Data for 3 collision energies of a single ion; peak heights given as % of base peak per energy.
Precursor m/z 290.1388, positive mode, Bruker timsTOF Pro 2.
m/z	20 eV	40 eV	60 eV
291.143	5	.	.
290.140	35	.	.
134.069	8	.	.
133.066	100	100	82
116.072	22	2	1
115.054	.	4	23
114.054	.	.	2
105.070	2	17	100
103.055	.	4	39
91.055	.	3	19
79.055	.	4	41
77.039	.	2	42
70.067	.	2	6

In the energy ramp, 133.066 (C9H9O+) starts as the base peak and 105.070 (C8H9+) ends as it.
adduct	[M+H]+
fragments	133.066 C9H9O+, 116.072 C5H10NO2+, 115.054 C9H7+, 105.070 C8H9+, 103.055 C8H7+, 91.055 C7H7+, 79.055 C6H7+, 77.039 C6H5+
formula	C16H19NO4
name	(2R)-1-[2-(3,4-dihydro-1H-2-benzopyran-1-yl)acetyl]pyrrolidine-2-carboxylic acid
smiles	c1ccc2c(c1)CCOC2CC(=O)N1CCCC1C(=O)O
